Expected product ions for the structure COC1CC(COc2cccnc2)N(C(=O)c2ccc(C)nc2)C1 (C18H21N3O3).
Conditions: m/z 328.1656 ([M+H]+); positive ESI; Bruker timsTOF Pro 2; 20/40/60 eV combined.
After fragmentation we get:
# Mass, rel_int, Ion
92.0499, 253, C6H6N+
120.0450, 285, C7H6NO+
161.0741, 45, 
233.1306, 1000, 
CCS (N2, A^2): 253.7
